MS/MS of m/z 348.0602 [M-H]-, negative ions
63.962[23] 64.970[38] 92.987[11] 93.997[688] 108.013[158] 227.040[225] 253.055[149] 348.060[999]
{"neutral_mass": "349.0667", "candidate_formulas": "C14H15N5O2S2 (+2.2 ppm), C11H8FN9O4 (-2.4 ppm), C19H12FN3OS (-3.0 ppm), C12H6F3N9O (+7.8 ppm), C8H20ClN5O4S2 (+8.5 ppm); 107 CHNOPSFCl formulas within 10 ppm", "formula": "C14H15N5O2S2", "fragments": "253.055 C13H9N4S-; 227.040 C11H7N4S-; 108.013 C2H6NO2S-; 93.997 CH4NO2S-; 64.970 HO2S-", "smiles": "c12nc(-c3ccccn3)nc(NCCS(=O)(=O)NC)c1ccs2", "instrument": "Bruker timsTOF Pro 2", "collision_energy": "20 eV", "ccs": "179.6"}
